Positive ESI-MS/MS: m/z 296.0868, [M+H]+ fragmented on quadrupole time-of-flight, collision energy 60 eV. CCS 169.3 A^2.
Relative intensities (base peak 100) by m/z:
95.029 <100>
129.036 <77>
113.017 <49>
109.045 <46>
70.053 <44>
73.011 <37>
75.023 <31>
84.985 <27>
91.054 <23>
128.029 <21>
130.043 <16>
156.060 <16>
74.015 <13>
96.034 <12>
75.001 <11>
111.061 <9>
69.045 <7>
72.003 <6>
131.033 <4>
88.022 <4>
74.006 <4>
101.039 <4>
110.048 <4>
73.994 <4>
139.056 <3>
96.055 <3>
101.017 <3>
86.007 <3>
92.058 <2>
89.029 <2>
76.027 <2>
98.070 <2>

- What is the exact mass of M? 295.0791
- What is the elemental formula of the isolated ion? C13H15FN3O2S+
- Which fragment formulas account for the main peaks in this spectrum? 113.017 C4H5N2S+, 109.045 C7H6F+, 95.029 C6H4F+, 84.985 C2HN2S+, 75.023 C6H3+
- Formula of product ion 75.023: C6H3+
- For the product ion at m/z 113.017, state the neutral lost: C9H10FNO2
- Identify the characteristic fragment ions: 109.045 = fluorobenzyl
- Empirical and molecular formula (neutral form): C13H14FN3O2S
- RDBE: 8
- List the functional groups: amide; benzene ring; aryl fluoride
- Give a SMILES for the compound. CCc1nnc(NC(=O)C(C)Oc2ccc(F)cc2)s1
- Common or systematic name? N-(5-ethyl-1,3,4-thiadiazol-2-yl)-2-(4-fluorophenoxy)propanamide
